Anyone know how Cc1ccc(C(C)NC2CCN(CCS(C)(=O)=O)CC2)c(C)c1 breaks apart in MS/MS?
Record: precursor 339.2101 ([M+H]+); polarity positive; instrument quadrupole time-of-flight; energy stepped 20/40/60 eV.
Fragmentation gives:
> 30 %: m/z 133.1017
5–30 %: m/z 105.0702 / 207.1167 / 131.0859 / 339.2106 / 91.0545
≤ 5 %: m/z 117.0703 / 118.0779 / 115.0548 / 190.0899
